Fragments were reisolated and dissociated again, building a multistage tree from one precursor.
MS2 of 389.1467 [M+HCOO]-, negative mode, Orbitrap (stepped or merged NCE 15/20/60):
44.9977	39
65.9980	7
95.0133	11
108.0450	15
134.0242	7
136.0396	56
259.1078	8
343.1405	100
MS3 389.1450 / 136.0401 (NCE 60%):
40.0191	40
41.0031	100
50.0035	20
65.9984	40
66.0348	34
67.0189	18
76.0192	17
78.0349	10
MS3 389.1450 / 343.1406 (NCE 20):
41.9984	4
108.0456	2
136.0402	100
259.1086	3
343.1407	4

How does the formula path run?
C18H21N4O6-, minus C11H15N3O4 gives C7H6NO2-
C18H21N4O6-, minus CH2O2 gives C17H19N4O4-
formula: C17H20N4O4
smiles: Cc1noc(C2(NC(=O)Nc3ccc4c(c3)OCO4)CCCCC2)n1
